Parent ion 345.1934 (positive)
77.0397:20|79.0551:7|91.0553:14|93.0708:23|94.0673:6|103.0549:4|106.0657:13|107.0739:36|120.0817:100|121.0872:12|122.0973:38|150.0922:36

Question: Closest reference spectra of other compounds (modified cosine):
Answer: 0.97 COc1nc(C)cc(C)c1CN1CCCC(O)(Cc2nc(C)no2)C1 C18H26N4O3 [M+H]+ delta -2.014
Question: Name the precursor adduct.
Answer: [M+H]+
Question: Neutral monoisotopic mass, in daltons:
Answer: 344.1848
Question: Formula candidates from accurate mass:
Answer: C18H24N4O3 (+3.7 ppm), C13H22F2N8O (-6.8 ppm), C15H30F2O4S (+8.2 ppm); 41 CHNOPSFCl formulas within 10 ppm
Question: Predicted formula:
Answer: C18H24N4O3
Question: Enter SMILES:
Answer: COc1nc(C)cc(C)c1CN1CC2COCC2(c2nnc(C)o2)C1
Question: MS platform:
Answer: Bruker timsTOF Pro 2
Question: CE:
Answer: 60 eV
